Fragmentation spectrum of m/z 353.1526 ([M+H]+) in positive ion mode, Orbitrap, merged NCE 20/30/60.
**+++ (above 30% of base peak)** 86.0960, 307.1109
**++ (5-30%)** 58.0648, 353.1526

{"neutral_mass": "352.1457", "precursor_ion": "C17H25N2O4S+", "fragments": "307.1109 C15H19N2O3S+, 86.0960 C5H12N+, 58.0648 C3H8N+", "neutral_losses": "C2H6O (ethanol) to 307.1109", "formula": "C17H24N2O4S", "rdbe": "7", "groups": "ester; amide; ketone; tertiary amine; thiophene", "smiles": "CCOC(=O)c1c(NC(=O)CN(CC)CC)sc2c1CCCC2=O"}
